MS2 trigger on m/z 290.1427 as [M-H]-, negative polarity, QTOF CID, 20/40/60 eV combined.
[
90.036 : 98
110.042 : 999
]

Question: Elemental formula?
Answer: C14H18FN5O
Question: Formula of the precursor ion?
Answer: C14H17FN5O-
Question: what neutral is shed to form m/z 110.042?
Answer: C8H12N4O
Question: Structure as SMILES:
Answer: CC(C)c1nnc(CNC(=O)Nc2ccccc2F)n1C
